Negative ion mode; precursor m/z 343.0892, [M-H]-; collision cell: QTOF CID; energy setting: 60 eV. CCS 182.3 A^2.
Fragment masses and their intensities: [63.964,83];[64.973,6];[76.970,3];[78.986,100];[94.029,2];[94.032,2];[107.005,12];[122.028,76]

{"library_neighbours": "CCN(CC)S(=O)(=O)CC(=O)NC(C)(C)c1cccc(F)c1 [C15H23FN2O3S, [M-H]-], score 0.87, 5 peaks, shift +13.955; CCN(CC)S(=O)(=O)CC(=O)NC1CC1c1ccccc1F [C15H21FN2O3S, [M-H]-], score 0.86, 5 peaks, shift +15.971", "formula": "C15H21ClN2O3S", "fragments": "122.028 C3H8NO2S-; 78.986 CH3O2S-; 63.964 O2S-", "rdbe": "6", "smiles": "CCN(CC)S(=O)(=O)CC(=O)NC1CC1c1cccc(Cl)c1"}
